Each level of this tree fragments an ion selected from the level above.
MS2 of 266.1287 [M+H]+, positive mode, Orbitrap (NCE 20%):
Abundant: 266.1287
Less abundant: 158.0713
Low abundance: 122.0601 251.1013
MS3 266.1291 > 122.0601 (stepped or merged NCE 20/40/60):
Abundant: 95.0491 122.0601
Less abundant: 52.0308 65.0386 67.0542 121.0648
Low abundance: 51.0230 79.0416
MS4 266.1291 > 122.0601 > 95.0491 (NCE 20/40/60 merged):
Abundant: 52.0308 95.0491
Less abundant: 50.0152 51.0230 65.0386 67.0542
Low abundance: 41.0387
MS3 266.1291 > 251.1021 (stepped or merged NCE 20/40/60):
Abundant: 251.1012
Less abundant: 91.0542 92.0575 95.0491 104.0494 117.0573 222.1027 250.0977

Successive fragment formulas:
C16H16N3O+ -(C9H8N2)-> C7H8NO+ -(CHN)-> C6H7O+
- Anyone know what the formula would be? C16H15N3O
- Identify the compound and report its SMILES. c1(OC)ccc(Nc2ccn(-c3ccccc3)n2)cc1
